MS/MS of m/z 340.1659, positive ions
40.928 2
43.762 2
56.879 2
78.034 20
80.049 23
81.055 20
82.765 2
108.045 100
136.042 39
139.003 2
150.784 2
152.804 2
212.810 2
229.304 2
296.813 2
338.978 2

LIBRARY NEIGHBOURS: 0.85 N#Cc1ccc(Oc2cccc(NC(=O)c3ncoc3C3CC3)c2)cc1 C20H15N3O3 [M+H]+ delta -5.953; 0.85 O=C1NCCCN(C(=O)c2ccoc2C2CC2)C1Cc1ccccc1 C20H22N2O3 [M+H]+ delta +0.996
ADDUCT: [M+H]+
CANDIDATE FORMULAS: C19H21N3O3 (+1.0 ppm), C17H18FN7 (-6.3 ppm), C12H26FN5OS2 (+6.9 ppm); 45 CHNOPSFCl formulas within 10 ppm
FORMULA: C19H21N3O3
PRECURSOR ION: C19H22N3O3+
FRAGMENTS: 136.042 C7H6NO2+; 108.045 C6H6NO+; 80.049 C5H6N+; 78.034 C5H4N+
RDBE: 11
GROUPS: amide, benzene ring, pyridine
SMILES: C1c2ccccc2CN(C(=O)c2ccn(C)c(=O)c2)C1C(=O)NCC
INSTRUMENT: Bruker timsTOF Pro 2
COLLISION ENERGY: 40 eV
CCS: 244.1
